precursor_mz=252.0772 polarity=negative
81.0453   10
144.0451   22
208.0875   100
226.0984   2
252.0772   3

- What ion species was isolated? [M-H]-
- Candidate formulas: C11H15ClF3N (-0.1 ppm), C14H11N3O2 (-2.6 ppm), C9H11F4N3O (+2.6 ppm), C7H8FN9O (+3.5 ppm), C6H13ClFN7O (-3.7 ppm); 6 CHNOPSFCl formulas within 5 ppm
- Top-ranked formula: C14H11N3O2
- What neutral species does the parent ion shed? CO2 (carbon dioxide) to 208.0875
- Structure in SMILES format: Cc1nccn1-c1cc(C(=O)O)c2ccccc2n1
- Instrument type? Orbitrap ID-X
- Collision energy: NCE 20%
